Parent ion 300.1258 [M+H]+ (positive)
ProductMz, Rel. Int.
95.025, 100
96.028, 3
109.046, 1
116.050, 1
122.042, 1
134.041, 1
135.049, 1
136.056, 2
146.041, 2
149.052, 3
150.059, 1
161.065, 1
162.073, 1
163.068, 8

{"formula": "C15H14FN5O", "fragments": "163.068 C9H8FN2+, 95.025 C4H3N2O+", "smiles": "N#Cc1c(F)cccc1N1CCN(C(=O)c2cc[nH]n2)CC1", "instrument": "Bruker timsTOF Pro 2", "collision_energy": "60 eV", "ccs": "168.4"}
